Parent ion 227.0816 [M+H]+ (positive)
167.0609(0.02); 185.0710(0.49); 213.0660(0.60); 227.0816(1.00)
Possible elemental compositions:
C13H10N2O2 (+0.4 ppm), C7H16Cl2N4 (-3.9 ppm), C8H11ClN6 (+4.2 ppm), C10H11FN2O3 (-4.6 ppm); 8 CHNOPSFCl formulas within 5 ppm
What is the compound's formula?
C13H10N2O2
State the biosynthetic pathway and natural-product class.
Alkaloids > Tryptophan alkaloids
Please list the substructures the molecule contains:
ester; methoxy; benzene ring; pyridine; indole
Structure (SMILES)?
COC(=O)c1nccc2c1[nH]c1ccccc12
Identify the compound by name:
Methyl 9H-pyrido(3,4-b)indole-1-carboxylate
Instrument:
Orbitrap ID-X
Collision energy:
NCE 20%
